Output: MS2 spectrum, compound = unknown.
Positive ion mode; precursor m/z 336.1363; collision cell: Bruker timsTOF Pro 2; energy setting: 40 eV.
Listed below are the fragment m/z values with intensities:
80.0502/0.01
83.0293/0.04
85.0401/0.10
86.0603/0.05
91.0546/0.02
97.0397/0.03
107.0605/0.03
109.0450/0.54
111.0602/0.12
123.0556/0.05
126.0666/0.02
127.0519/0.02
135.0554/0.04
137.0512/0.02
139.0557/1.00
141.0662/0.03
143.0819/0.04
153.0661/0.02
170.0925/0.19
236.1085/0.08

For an [M+H]+ ion, the uncharged species has mass 336.1363 - 1.0073 = 335.1290 Da.
Formula: C16H18FN3O4, +2.7 ppm, RDBE 9 (one of 60 candidates at 10 ppm).
Peak-by-peak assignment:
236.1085 C13H15FNO2+, loss of C3H4N2O2
170.0925 C7H12N3O2+, loss of C9H7FO2
139.0557 C8H8FO+, loss of C8H11N3O3
123.0556 C6H7N2O+, loss of C10H12FNO3
111.0602 C7H8F+, loss of C9H11N3O4
109.0450 C7H6F+, loss of C9H13N3O4; fluorobenzyl
86.0603 C4H8NO+, loss of C12H11FN2O3
85.0401 C3H5N2O+, loss of C13H14FNO3
83.0293 C5H4F+, loss of C11H15N3O4
The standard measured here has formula C16H18FN3O4 and structure COc1ccc(F)cc1CC(=O)NC1COCC1Oc1cn[nH]c1.
